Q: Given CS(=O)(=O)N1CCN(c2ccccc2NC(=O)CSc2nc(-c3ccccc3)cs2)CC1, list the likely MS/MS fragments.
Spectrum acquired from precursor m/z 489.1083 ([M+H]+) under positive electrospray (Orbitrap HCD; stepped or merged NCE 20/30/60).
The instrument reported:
major (>30%): 102.967 206.009 234.004 296.107 489.108
moderate (5-30%): 58.995 72.081 147.091 161.071 203.994 256.111
minor (<5%): 147.026 150.058 162.037 175.087 178.998
